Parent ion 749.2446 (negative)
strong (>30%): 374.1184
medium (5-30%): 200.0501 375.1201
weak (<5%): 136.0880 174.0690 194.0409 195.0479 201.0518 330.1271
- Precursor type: [2M-H]-
- Which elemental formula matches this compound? C18H21N3O4S
- Elemental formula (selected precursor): C36H41N6O8S2-
- Major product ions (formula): 200.0501 C7H10N3O2S-
- Groups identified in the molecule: carboxylic acid; sulfonamide; benzene ring; pyrazole
- Please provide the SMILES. Cn1cc(NS(=O)(=O)c2cc(C(=O)O)cc3c2CCCC3)c(C2CC2)n1
- Name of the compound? 4-[(3-cyclopropyl-1-methyl-1H-pyrazol-4-yl)sulfamoyl]-5,6,7,8-tetrahydronaphthalene-2-carboxylic acid
- Which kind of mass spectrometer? Bruker timsTOF Pro 2
- CE: stepped 20/40/60 eV
- Collision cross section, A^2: 262.7
